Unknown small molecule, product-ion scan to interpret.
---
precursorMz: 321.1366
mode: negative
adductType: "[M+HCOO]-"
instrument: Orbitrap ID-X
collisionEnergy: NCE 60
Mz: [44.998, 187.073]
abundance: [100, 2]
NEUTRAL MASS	276.1386
FORMULA	C14H17FN4O
GROUPS	urea, benzene ring, pyrazole, aryl fluoride
SMILES	CCNC(=O)NC(C)c1ccc(-n2cccn2)c(F)c1
